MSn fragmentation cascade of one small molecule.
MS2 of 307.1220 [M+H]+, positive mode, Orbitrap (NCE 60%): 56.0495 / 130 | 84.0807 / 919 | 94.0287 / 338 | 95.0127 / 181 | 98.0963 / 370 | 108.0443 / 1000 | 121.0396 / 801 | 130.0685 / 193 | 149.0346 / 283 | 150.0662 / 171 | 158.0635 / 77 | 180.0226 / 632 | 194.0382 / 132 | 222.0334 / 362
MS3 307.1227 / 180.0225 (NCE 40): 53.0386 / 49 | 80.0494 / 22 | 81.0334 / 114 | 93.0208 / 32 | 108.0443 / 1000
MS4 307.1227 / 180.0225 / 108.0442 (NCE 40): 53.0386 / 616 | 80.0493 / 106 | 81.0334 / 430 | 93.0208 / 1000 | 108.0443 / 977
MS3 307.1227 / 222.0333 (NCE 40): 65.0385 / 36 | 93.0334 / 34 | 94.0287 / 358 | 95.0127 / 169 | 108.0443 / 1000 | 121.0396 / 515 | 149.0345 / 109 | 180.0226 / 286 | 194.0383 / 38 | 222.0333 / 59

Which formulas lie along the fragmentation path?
C14H19N4O2S+, minus C7H13NO gives C7H6N3OS+
C14H19N4O2S+, minus C5H11N gives C9H8N3O2S+
Formula: C14H18N4O2S
Smiles: Cn1c(SCC(=O)N2CCCCC2)nnc1-c1ccco1
